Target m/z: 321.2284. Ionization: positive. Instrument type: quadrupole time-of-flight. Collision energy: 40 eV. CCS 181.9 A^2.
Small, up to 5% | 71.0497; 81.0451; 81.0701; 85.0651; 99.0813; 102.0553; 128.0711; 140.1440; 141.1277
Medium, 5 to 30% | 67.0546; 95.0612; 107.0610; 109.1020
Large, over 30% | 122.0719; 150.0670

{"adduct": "[M+H]+", "candidate_formulas": "C17H28N4O2 (-0.3 ppm), C12H29ClN8 (+2.4 ppm), C10H28N10S (-2.5 ppm), C14H29FN4O3 (-3.9 ppm), C10H25FN10O (+4.5 ppm); 12 CHNOPSFCl formulas within 10 ppm", "formula": "C17H28N4O2", "fragments": "150.0670 C7H8N3O+; 122.0719 C6H8N3+; 109.1020 C8H13+; 107.0610 C6H7N2+; 99.0813 C6H11O+; 95.0612 C5H7N2+; 81.0701 C6H9+; 67.0546 C5H7+", "rdbe": "6", "groups": "methoxy, urea, pyrimidine", "smiles": "CCC1(CC)C(OC)CC1N(C)C(=O)NCc1ccnc(C)n1"}
